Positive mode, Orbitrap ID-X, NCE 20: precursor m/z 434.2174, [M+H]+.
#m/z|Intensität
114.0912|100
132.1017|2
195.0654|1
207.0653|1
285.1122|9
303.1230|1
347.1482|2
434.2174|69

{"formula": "C23H31NO7", "fragments": "285.1122 C17H17O4+, 114.0912 C6H12NO+", "class": "Isobenzofuranones", "name": "mycophenolate mofetil", "smiles": "COc1c(C)c2c(c(O)c1CC=C(C)CCC(=O)OCCN1CCOCC1)C(=O)OC2"}
